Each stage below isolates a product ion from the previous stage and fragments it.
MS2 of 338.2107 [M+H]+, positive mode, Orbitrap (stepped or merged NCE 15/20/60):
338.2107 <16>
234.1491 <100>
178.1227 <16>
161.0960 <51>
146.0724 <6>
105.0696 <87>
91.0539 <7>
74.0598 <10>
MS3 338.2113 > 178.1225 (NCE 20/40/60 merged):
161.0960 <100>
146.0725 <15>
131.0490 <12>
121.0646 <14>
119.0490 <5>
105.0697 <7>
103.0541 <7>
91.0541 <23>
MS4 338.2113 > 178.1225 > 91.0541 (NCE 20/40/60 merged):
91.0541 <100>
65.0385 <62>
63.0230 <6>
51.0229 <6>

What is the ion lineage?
C22H28NO2+ -(C11H12O)-> C11H16NO+ -(C4H9NO)-> C7H7+
{"formula": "C22H27NO2", "smiles": "CCC(=O)N(C1CCc2c(cccc2OC)C1)C(C)c1ccccc1"}
